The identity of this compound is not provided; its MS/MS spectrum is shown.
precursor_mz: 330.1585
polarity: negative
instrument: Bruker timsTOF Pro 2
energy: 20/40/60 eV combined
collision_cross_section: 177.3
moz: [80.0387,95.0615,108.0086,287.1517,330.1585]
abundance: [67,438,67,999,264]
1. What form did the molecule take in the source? [M-H]-
2. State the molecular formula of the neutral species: C16H21N5O3
3. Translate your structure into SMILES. CCc1nccn1C1CCCN(C(=O)Cn2ccc(=O)[nH]c2=O)C1
